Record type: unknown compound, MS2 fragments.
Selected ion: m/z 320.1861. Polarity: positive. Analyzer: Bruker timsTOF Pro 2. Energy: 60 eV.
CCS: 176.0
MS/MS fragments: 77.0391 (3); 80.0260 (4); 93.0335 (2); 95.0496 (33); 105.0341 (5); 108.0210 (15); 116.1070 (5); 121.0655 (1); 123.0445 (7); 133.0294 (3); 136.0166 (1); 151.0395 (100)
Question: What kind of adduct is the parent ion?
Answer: [M+H]+
Question: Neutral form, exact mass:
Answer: 319.1784
Question: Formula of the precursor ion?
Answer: C18H26NO4+
Question: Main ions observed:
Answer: 151.0395 C8H7O3+, 133.0294 C8H5O2+, 123.0445 C7H7O2+, 116.1070 C6H14NO+, 108.0210 C6H4O2+, 105.0341 C7H5O+, 95.0496 C6H7O+, 80.0260 C5H4O+
Question: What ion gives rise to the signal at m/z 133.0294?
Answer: C8H5O2+
Question: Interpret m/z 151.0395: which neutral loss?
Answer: C10H19NO
Question: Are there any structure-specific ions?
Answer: 105.0341 = benzoyl; 77.0391 = phenyl
Question: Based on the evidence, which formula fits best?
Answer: C18H25NO4
Question: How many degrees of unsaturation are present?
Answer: 7
Question: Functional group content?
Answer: amide; methoxy; benzene ring
Question: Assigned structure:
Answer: COc1ccc(C(=O)N2CCOCCC2C)c(OCC2CC2)c1
